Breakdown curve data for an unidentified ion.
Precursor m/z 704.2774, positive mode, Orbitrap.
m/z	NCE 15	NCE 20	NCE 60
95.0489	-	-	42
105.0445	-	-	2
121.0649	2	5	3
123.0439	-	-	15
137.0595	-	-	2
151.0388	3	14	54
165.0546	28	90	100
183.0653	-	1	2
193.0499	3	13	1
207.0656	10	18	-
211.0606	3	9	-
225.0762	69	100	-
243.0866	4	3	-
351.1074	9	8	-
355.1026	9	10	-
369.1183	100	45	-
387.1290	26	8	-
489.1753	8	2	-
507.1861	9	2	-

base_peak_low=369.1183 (C17H21O9+); base_peak_high=165.0546 (C9H9O3+)
Question: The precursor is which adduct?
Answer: [M+NH4]+
Question: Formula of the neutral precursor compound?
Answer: C31H42O17
Question: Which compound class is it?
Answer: Saccharolipids
Question: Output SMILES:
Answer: CC=C1C(OC2OC(CO)C(O)C(O)C2O)OC=C(C(=O)OC)C1CC(=O)OCC1OC(OCCc2ccc(O)cc2)C(O)C(O)C1O
Question: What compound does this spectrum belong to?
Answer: Nuezhenide
